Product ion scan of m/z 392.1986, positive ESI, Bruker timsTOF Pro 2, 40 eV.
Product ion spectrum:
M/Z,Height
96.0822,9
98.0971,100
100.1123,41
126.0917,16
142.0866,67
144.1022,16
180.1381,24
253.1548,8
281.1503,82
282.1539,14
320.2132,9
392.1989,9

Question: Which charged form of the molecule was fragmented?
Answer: [M+H]+
Question: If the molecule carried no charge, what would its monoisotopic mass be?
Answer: 391.1907
Question: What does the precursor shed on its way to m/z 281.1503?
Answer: C6H6FN
Question: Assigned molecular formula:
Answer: C20H26FN3O4
Question: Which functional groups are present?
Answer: carboxylic acid, amide, lactam, tertiary amine, benzene ring, piperidine, aryl fluoride
Question: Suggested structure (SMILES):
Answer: O=C(O)CN1CCCCC(N2CCC(C(=O)Nc3ccc(F)cc3)CC2)C1=O
